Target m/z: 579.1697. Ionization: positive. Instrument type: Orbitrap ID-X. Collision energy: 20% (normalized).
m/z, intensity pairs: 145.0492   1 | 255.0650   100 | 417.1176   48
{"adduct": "[M+H]+", "candidate_formulas": "C35H31ClN2S2 (+1.2 ppm), C27H30O14 (-2.0 ppm), C24H26Cl2F2N10O (-2.1 ppm), C26H37Cl2FN2O3S2 (+3.0 ppm), C24H37Cl2N4O4PS (-4.5 ppm); 399 CHNOPSFCl formulas within 5 ppm", "formula": "C27H30O14", "neutral_losses": "C6H10O5 (an anhydrohexose) to 417.1176", "np_class": "Shikimates and Phenylpropanoids; Flavonoids; Flavones", "groups": "phenol; alcohol; glycoside; benzene ring", "smiles": "O=c1cc(-c2ccccc2)oc2cc(OC3OC(COC4OC(CO)C(O)C(O)C4O)C(O)C(O)C3O)cc(O)c12", "name": "Chrysin 7-O-beta-gentiobioside", "reported_from": "Spartium junceum"}
